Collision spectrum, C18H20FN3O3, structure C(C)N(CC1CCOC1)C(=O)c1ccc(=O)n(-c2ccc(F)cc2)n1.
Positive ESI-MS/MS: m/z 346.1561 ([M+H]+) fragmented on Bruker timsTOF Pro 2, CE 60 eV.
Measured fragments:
strong (>30%): 95.029 133.046
medium (5-30%): 75.023 83.029 123.035
weak (<5%): 74.015 107.030 109.033
